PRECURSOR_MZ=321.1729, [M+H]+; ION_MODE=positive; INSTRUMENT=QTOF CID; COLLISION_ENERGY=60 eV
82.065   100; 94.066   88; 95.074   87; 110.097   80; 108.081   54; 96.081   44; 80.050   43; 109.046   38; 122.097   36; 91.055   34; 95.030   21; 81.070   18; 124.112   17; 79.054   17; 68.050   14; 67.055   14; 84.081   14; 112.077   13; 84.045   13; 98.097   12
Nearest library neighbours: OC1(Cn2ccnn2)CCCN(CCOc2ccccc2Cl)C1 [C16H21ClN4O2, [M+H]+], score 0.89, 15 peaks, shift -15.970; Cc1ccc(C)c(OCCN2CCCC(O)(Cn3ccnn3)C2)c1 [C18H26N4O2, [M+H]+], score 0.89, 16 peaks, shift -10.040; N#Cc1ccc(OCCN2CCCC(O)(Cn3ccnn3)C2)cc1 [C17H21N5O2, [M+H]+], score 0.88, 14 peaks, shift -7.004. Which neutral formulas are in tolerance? C18H25ClN2O (+0.3 ppm), C15H28O5S (-0.4 ppm), C16H21FN4O2 (+2.4 ppm), C16H24N4OS (-4.6 ppm), C11H21F5N4O (+6.5 ppm); 27 CHNOPSFCl formulas within 10 ppm. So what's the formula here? C16H21FN4O2. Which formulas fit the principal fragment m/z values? 110.097 C7H12N+; 109.046 C7H6F+; 96.081 C6H10N+; 82.065 C5H8N+; 80.050 C5H6N+. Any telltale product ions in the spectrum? 109.046 = fluorobenzyl; 84.081 = tetrahydropyridinium (piperidine type). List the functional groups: alcohol; tertiary amine; benzene ring; piperidine; aryl fluoride. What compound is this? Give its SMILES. OC1(Cn2ccnn2)CCCN(CCOc2ccccc2F)C1. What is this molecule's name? 1-[2-(2-fluorophenoxy)ethyl]-3-[(1H-1,2,3-triazol-1-yl)methyl]piperidin-3-ol.
